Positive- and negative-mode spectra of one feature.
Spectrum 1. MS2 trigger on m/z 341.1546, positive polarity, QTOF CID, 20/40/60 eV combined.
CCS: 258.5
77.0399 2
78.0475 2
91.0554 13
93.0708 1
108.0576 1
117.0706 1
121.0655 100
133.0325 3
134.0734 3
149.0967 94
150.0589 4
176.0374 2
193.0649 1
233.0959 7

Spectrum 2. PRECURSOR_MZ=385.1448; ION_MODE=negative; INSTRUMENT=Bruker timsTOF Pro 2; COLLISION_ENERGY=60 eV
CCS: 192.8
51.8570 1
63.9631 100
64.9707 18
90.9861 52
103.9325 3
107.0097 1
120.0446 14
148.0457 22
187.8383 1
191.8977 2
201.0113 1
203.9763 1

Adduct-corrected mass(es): 340.1473 from 341.1546 as [M+H]+; 340.1466 from 385.1448 as [M+HCOO]-.
Formula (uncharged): C16H24N2O4S. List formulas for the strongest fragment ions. from the [M+HCOO]- precursor, 148.0457 C5H10NO2S-; 90.9861 C2H3O2S-; 64.9707 HO2S-; 63.9631 O2S-. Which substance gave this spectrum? 3-[(1,1-dioxo-1lambda6-thiolan-3-yl)methyl]-1-[1-(4-methoxyphenyl)propyl]urea. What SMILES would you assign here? C(NC(=O)NC(CC)c1ccc(OC)cc1)C1CCS(=O)(=O)C1.
